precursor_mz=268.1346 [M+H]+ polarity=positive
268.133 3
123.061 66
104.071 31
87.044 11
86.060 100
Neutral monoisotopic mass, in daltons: 267.1271. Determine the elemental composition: C14H18FNO3. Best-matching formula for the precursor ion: C14H19FNO3+. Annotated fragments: 123.061 C8H8F+; 104.071 C4H10NO2+; 87.044 C4H7O2+; 86.060 C4H8NO+. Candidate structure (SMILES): CC(CC(=O)NCCCC(=O)O)c1ccc(F)cc1. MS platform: Bruker timsTOF Pro 2. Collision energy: 20 eV. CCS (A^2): 159.8.
